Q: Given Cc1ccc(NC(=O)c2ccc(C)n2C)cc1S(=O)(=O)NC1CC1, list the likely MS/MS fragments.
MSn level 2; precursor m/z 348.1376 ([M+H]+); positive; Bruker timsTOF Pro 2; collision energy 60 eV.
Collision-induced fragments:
big peaks, > 30 %: m/z 122.0605
mid-size peaks, 5–30 %: m/z 80.0500,81.0581,94.0658,96.0815,183.0930,197.0714,211.0874
